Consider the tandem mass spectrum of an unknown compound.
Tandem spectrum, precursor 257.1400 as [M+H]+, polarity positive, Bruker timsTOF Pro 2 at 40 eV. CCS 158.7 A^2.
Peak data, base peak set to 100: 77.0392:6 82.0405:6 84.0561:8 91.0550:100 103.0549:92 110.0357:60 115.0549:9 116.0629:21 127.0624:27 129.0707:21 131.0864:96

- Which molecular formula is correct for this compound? C14H16N4O
- Molecular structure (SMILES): O=C(Nc1cn[nH]c1)NC1(c2ccccc2)CCC1
